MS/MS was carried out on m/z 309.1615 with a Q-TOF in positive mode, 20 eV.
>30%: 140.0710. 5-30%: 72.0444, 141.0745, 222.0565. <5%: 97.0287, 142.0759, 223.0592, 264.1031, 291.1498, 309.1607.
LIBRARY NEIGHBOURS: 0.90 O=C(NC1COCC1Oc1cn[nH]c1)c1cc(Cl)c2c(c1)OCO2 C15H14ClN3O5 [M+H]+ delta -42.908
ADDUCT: [M+H]+
FORMULA: C16H21FN2O3
SMILES: CC(C)Oc1ccc(NC(=O)C2(C(=O)N(C)C)CC2)c(F)c1
NAME: N'1-[2-fluoro-4-(propan-2-yloxy)phenyl]-N1,N1-dimethylcyclopropane-1,1-dicarboxamide
